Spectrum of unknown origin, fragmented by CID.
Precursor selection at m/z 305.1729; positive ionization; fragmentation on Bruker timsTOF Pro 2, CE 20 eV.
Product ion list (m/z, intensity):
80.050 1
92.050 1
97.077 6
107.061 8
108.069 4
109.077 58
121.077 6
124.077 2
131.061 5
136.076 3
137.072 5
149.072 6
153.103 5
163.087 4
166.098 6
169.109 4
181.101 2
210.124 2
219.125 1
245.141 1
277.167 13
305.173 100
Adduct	[M+H]+
Neutral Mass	304.1648
Precursor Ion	C14H21N6O2+
Fragments	166.098 C8H12N3O+; 149.072 C8H9N2O+; 137.072 C7H9N2O+; 121.077 C7H9N2+; 109.077 C6H9N2+; 108.069 C6H8N2+; 107.061 C6H7N2+; 97.077 C5H9N2+
Formula	C14H20N6O2
Rdbe	8
Groups	amide, methoxy, pyrrolidine, pyrazole
Smiles	COC1CN(C(=O)Cn2nc(C)cc2C)CC1c1c[nH]nn1
Name	2-(3,5-dimethyl-1H-pyrazol-1-yl)-1-[(3S,4S)-3-methoxy-4-(1H-1,2,3-triazol-4-yl)pyrrolidin-1-yl]ethan-1-one
